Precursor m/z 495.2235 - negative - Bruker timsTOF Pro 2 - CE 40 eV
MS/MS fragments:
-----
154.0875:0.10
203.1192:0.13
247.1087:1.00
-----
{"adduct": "[2M-H]-", "formula": "C13H16N2O3", "precursor_ion": "C26H31N4O6-", "fragments": "247.1087 C13H15N2O3-; 203.1192 C12H15N2O-; 154.0875 C8H12NO2-", "groups": "carboxylic acid, amide, piperidine", "smiles": "O=C(O)C1CC12CCN(C(=O)c1ccc[nH]1)CC2"}
